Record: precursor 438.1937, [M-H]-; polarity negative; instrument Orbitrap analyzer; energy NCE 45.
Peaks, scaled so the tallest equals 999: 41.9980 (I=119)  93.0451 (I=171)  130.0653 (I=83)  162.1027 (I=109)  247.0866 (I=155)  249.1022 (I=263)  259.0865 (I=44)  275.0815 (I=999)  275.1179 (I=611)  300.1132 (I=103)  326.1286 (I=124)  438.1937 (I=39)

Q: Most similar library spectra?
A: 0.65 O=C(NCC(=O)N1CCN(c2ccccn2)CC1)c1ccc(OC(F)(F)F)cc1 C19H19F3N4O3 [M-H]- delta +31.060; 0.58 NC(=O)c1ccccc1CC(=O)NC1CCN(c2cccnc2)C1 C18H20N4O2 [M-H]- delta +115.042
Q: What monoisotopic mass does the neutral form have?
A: 439.2008
Q: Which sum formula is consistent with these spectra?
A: C26H25N5O2
Q: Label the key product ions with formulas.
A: 326.1286 C21H16N3O-, 275.0815 C17H11N2O2-, 249.1022 C16H13N2O-, 247.0866 C16H11N2O-, 93.0451 C5H5N2-
Q: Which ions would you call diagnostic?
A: 41.9980 = cyanate
Q: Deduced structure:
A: Cc1cccc(C(=O)Nc2c(C(=O)N3CCN(c4ccccn4)CC3)[nH]c3ccccc23)c1
